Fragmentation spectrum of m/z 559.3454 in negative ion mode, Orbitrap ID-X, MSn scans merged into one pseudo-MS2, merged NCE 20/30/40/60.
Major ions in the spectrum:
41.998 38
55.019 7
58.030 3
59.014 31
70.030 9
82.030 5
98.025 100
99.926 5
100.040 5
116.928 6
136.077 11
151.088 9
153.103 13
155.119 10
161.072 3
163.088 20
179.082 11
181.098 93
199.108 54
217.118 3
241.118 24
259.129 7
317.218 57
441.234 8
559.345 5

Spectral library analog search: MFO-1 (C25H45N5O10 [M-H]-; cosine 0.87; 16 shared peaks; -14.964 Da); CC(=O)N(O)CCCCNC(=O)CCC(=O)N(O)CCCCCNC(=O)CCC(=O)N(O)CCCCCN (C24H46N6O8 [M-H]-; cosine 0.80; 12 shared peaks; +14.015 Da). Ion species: [M-H]-. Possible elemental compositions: C25H48N6O8 (-1.2 ppm), C21H50ClFN10O2S (+2.7 ppm), C24H46F2N10OS (-3.2 ppm); 94 CHNOPSFCl formulas within 5 ppm. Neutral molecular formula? C25H48N6O8. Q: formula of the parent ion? C25H47N6O8-. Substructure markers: 41.998 = cyanate. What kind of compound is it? Organic acids and derivatives > Carboxylic acids and derivatives > Carboxylic acid derivatives. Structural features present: amide; primary amine. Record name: deferoxamine. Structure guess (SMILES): CC(=O)N(O)CCCCCNC(=O)CCC(=O)N(O)CCCCCNC(=O)CCC(=O)N(O)CCCCCN. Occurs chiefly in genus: Streptomyces.
